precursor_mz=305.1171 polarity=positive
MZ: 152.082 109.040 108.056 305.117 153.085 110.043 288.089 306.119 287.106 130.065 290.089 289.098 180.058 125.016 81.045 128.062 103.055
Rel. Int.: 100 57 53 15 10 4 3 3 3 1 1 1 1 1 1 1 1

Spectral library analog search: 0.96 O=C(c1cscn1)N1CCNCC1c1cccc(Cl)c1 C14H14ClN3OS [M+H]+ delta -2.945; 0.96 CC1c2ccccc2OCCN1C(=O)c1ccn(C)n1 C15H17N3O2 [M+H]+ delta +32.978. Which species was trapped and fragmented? [M+H]+. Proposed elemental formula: C15H17ClN4O. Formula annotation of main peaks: 288.089 C15H15ClN3O+, 152.082 C7H10N3O+, 109.040 C5H5N2O+, 108.056 C5H6N3+. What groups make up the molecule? amide, secondary amine, benzene ring, piperazine, pyrazole, aryl chloride. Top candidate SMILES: C1CN(C(=O)c2cc(C)n[nH]2)CC(c2cccc(Cl)c2)N1. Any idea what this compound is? 3-(3-chlorophenyl)-1-(3-methyl-1H-pyrazole-5-carbonyl)piperazine. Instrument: Bruker timsTOF Pro 2. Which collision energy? 20/40/60 eV combined. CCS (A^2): 173.1.
